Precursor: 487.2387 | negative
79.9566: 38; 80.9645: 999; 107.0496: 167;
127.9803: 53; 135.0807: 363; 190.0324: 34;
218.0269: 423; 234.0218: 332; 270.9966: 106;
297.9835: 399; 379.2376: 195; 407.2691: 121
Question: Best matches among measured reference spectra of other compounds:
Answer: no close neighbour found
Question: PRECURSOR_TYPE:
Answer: [M+Cl]-
Question: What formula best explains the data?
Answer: C27H36N2O4
Question: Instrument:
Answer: Orbitrap ID-X
Question: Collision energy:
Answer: NCE 30
